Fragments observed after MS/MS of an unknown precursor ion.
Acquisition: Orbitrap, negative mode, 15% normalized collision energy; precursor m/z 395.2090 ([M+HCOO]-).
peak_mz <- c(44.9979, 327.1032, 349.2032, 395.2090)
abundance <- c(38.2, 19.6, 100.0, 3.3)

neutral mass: 350.2107
precursor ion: C22H27N4O3-
fragments: 349.2032 C21H25N4O-
neutral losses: CH2O2 (formic acid from the adduct) to 349.2032
formula: C21H26N4O
rdbe: 11
groups: urea, benzene ring, imidazole
smiles: O=C(NC1CCc2nc[nH]c2C1)NC1C2CCC1Cc1ccccc1C2
